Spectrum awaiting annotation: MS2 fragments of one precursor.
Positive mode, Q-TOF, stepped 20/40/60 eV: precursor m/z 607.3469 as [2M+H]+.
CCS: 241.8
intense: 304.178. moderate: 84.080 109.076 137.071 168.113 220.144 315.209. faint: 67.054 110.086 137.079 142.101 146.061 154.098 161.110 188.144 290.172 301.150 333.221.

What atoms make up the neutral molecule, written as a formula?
C15H21N5O2
Which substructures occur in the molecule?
amide; pyrazole
Which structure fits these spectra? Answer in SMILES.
C1CCC(NC(=O)Cc2cnn(C)c2C)C1Oc1cn[nH]c1
